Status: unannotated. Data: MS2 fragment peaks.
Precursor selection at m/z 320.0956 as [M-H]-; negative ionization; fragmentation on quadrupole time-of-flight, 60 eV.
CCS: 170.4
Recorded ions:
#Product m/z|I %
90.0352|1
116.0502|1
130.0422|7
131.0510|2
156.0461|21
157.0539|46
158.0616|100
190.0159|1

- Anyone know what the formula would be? C16H19NO4S
- Structure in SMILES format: O=S(=O)(CC1CCCCO1)Nc1cccc2cccc(O)c12
